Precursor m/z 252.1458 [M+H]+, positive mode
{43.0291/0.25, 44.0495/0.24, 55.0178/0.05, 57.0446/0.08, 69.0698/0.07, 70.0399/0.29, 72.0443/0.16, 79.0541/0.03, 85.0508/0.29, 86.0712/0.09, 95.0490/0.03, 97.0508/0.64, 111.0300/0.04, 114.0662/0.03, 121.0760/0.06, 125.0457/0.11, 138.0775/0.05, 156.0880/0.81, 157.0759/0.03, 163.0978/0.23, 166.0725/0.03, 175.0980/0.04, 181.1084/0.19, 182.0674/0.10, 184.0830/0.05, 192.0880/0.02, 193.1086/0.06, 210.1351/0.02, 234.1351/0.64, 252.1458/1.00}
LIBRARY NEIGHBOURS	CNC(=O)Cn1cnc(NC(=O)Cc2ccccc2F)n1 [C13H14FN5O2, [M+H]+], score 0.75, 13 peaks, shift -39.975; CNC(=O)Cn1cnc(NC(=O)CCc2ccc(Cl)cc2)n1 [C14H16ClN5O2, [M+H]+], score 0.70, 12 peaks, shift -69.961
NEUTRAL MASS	251.1382
CANDIDATE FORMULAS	C11H17N5O2 (+1.2 ppm), C11H25NOS2 (+3.1 ppm), C8H18FN5O3 (-3.4 ppm), C6H18ClN9 (+4.6 ppm)
FORMULA	C11H17N5O2
PRECURSOR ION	C11H18N5O2+
RDBE	6
SMILES	CNC(=O)Cn1cnc(NC(=O)CCC2CC2)n1
INSTRUMENT	Orbitrap ID-X, MSn scans merged into one pseudo-MS2
COLLISION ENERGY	stepped or merged NCE 20/30/40/60
